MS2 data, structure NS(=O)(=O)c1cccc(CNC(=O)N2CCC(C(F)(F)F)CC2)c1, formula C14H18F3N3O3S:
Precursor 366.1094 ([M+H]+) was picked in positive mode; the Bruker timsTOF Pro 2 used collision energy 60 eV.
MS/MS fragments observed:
[77.0201, 26] C3H3F2+
[77.0388, 32] C6H5+
[97.0450, 100] C6H6F+
[116.0496, 35] C8H6N+
[117.0516, 52] C6H7F2+
[118.0467, 48] C5H6F2N+
[138.0527, 24] C5H7F3N+
[154.0843, 45] C6H11F3N+
